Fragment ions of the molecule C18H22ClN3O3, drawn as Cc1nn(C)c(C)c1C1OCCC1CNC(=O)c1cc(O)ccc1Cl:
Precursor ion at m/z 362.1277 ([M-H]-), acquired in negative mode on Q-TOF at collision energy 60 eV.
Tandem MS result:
strong (>30%): 118.029 92.027 146.024 93.035
medium (5-30%): 133.017 122.048 91.019 137.072 158.063 144.045 147.032 121.029
weak (<5%): 126.995 107.038 90.036 107.063 135.044 173.047 160.075 159.030
